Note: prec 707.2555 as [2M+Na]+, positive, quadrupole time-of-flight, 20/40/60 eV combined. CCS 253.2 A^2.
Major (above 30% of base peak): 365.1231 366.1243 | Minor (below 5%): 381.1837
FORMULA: C17H18N4O4
